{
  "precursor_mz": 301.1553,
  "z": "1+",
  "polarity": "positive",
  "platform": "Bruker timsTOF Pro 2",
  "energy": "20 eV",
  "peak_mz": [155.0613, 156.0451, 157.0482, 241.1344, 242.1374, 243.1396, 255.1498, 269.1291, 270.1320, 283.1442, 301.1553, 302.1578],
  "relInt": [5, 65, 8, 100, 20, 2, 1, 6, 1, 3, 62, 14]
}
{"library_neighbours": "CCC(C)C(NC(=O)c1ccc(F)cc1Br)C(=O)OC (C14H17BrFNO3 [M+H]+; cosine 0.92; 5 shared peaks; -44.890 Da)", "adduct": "[M+H]+", "candidate_formulas": "C17H20N2O3 (+2.1 ppm), C9H24N4O5S (+4.3 ppm), C11H21N6O2P (+5.5 ppm), C12H26FO5P (-7.2 ppm), C11H25ClN2O5 (+9.4 ppm); 33 CHNOPSFCl formulas within 10 ppm", "formula": "C17H20N2O3", "precursor_ion": "C17H21N2O3+", "smiles": "COC(=O)C(NC(=O)c1cccc2cccnc12)C(C)(C)C"}
